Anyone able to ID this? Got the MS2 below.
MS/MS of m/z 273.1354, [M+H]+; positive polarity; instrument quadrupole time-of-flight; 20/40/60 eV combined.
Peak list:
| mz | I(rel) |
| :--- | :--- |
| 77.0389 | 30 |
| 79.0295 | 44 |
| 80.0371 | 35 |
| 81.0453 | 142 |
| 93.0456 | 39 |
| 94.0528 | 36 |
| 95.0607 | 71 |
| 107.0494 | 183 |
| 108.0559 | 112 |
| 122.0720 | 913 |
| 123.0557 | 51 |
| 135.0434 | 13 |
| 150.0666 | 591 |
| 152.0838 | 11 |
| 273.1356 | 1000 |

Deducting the [M+H]+ adduct from the precursor gives 273.1354 - 1.0073 = 272.1281 Da.
Formula: C14H16N4O2, +2.9 ppm, RDBE 9 (one of 19 candidates at 10 ppm).
Main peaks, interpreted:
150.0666 C7H8N3O+, loss of C7H9NO
122.0720 C6H8N3+, loss of C8H9NO2
108.0559 C5H6N3+, loss of C9H11NO2
107.0494 C7H7O+, loss of C7H10N4O
81.0453 C4H5N2+, loss of C10H12N2O2
ID: CN(CC(=O)NCc1cccc(O)c1)c1cnccn1  FORMULA: C14H16N4O2
Other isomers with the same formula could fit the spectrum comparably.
